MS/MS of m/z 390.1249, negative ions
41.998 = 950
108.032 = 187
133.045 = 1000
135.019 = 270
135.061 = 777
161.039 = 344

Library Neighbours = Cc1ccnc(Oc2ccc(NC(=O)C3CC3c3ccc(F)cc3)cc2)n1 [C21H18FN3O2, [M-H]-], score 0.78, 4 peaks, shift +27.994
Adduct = [M-H]-
Neutral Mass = 391.1332
Candidate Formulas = C16H19FN7O2P (0.0 ppm), C25H17N3O2 (+0.3 ppm), C22H18FN3O3 (-2.7 ppm), C15H24ClFN5O2P (-4.7 ppm); 63 CHNOPSFCl formulas within 5 ppm
Formula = C22H18FN3O3
Smiles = NC(=O)c1cccc(Oc2ccc(NC(=O)C3CC3c3ccc(F)cc3)cn2)c1
Instrument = Orbitrap ID-X
Collision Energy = NCE 60%
